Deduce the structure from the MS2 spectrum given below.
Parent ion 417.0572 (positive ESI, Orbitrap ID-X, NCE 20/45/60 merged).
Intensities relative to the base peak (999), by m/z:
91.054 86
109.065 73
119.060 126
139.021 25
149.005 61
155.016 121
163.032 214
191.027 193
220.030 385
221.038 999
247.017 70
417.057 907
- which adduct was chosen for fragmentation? [M+H]+
- State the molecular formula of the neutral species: C19H16N2O5S2
- What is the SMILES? Cc1ccc(S(=O)(=O)CC(=O)Nc2nc(-c3ccc4c(c3)OCO4)cs2)cc1
